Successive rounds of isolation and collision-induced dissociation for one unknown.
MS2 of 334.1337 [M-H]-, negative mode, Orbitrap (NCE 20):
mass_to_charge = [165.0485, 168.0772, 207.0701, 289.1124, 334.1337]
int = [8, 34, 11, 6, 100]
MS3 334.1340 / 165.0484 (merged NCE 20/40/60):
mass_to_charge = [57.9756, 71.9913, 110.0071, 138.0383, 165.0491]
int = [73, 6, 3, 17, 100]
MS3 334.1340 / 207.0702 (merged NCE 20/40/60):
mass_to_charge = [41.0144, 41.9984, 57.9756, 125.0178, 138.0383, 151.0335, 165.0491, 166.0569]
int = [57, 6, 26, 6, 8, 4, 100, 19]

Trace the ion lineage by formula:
C15H20N5O2S-, minus C6H9NO2 gives C9H11N4S-
{"formula": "C15H21N5O2S", "smiles": "NC(=O)C1(O)CCN(c2nn3cc(C4CCCC4)nc3s2)CC1"}
